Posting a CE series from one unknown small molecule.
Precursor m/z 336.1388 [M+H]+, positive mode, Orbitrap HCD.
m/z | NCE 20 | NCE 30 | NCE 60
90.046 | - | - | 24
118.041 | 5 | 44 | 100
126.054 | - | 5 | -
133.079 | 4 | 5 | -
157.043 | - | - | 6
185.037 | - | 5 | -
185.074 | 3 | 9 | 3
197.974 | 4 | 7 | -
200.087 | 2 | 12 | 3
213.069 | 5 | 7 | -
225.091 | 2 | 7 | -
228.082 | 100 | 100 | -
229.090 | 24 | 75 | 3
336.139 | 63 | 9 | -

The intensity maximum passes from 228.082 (C14H11FNO+) at low energy to 118.041 (C8H6O+) at high energy.
- What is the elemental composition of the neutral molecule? C21H18FNO2
- Structural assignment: Fc1ccc(NC(=O)c2ccc(COc3cccc(C)c3)cc2)cc1
